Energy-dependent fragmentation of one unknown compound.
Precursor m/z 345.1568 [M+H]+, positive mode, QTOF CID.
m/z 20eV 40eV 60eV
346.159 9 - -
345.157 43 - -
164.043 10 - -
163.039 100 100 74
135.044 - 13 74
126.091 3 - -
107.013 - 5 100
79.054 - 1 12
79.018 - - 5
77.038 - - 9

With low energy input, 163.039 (C9H7O3+) is the prominent product ion; with high energy input, 107.013 (C6H3O2+) is.
Which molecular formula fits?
C17H20N4O4
Putative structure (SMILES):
COC1CN(C(=O)c2ccc3c(c2)OCCO3)CC1c1cn(C)nn1
